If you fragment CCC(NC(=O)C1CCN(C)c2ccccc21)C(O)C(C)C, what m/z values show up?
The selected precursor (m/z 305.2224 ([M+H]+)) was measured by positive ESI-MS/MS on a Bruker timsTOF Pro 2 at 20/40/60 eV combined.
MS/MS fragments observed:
117.058 : 0.11; 118.066 : 0.11; 130.066 : 0.20; 131.074 : 0.22; 132.081 : 0.28; 146.097 : 0.98; 287.212 : 0.35; 305.224 : 1.00
